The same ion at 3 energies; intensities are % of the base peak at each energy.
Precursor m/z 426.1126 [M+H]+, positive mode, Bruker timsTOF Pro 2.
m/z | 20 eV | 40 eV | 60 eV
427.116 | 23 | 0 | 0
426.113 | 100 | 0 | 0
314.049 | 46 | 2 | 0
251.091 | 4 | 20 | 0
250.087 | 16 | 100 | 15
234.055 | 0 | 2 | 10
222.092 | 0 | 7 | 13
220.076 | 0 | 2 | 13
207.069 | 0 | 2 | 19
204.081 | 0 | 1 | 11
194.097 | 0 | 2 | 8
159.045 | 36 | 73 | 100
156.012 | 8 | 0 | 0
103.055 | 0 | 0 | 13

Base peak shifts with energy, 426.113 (C21H20N3O5S+) first, then 159.045 (C10H7O2+) at the top of the ramp.
Question: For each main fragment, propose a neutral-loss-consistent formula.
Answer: 314.049 C16H12NO4S+; 250.087 C16H12NO2+; 234.055 C15H8NO2+; 222.092 C15H12NO+; 220.076 C15H10NO+; 204.081 C15H10N+; 159.045 C10H7O2+; 103.055 C8H7+
Question: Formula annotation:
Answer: C21H19N3O5S
Question: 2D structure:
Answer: Cc1noc(NS(=O)(=O)c2ccc(NC(=O)c3oc4ccccc4c3C)cc2)c1C
